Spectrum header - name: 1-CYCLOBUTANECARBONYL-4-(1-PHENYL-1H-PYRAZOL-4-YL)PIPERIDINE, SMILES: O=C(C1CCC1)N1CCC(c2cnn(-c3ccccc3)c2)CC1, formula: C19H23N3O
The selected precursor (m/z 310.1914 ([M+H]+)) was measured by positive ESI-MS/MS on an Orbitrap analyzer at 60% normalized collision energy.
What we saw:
• (228.1496, 20)
• (171.0915, 5)
• (145.0756, 18)
• (138.0909, 5)
• (84.0803, 100)
• (82.0647, 4)
• (58.0648, 4)
• (56.0492, 27)
• (55.0539, 82)
• (55.0175, 11)
• (44.0493, 2)
• (42.0336, 4)
